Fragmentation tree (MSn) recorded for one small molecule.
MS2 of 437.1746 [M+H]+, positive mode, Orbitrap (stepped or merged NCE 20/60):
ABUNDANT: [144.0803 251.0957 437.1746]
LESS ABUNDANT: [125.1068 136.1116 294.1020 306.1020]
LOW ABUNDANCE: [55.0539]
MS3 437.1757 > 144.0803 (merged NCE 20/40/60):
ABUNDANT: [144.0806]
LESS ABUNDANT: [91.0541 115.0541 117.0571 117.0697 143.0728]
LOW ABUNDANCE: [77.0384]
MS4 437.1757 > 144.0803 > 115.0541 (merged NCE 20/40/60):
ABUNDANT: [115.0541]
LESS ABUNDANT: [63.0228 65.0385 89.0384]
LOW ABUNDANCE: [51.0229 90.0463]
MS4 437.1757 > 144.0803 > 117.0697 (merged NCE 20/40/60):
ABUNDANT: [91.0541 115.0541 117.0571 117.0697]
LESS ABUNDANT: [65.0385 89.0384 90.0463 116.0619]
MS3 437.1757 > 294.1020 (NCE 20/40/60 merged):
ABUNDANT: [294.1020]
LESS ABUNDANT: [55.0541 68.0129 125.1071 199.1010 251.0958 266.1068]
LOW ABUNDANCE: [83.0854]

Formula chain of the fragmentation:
C22H25N6O2S+ -(C12H15N5O2S)-> C10H10N+ -(CH3N)-> C9H7+
C22H25N6O2S+ -(C12H15N5O2S)-> C10H10N+ -(CHN)-> C9H9+
C22H25N6O2S+ -(C10H9N)-> C12H16N5O2S+
FORMULA	C22H24N6O2S
SMILES	CC1CCCN(c2nn3c(C(=O)NCCc4c[nH]c5ccccc45)cc(=O)nc3s2)C1
